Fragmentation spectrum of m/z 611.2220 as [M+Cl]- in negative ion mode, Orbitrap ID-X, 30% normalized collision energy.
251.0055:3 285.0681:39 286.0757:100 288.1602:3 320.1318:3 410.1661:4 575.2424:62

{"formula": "C30H36N6O4S", "fragments": "575.2424 C30H35N6O4S-, 288.1602 C17H22NO3-", "smiles": "CCOC(=O)c1cccc(NC(=O)CCCCCCCSc2nnc(Cc3nn(C)c(=O)c4ccccc34)n2C)c1", "name": "IL-15-IN-1"}
